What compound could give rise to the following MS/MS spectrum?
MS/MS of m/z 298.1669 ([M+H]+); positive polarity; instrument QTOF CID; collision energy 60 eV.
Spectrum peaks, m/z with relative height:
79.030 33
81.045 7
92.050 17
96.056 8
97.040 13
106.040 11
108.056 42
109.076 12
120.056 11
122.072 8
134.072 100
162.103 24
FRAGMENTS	162.103 C9H12N3+; 134.072 C7H8N3+; 108.056 C5H6N3+; 92.050 C6H6N+; 79.030 C4H3N2+
FORMULA	C16H19N5O
RDBE	10
NAME	N-(5-methylpyridin-2-yl)-1-(pyrimidin-2-yl)piperidine-3-carboxamide
SMILES	Cc1ccc(NC(=O)C2CCCN(c3ncccn3)C2)nc1
